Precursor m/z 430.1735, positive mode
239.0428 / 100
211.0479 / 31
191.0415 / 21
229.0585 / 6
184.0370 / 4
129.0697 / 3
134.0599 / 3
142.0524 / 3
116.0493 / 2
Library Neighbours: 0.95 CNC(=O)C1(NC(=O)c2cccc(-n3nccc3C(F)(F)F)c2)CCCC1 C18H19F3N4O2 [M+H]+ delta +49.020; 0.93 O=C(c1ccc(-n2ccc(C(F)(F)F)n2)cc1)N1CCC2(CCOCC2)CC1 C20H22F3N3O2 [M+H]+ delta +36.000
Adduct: [M+H]+
Formula: C23H22F3N3O2
Precursor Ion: C23H23F3N3O2+
Fragments: 239.0428 C11H6F3N2O+, 211.0479 C10H6F3N2+, 191.0415 C10H5F2N2+
Smiles: O=C(c1ccc(-n2ccc(C(F)(F)F)n2)cc1)N1CCC(C(O)c2ccccc2)CC1
Instrument: Orbitrap ID-X
Collision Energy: NCE 60%
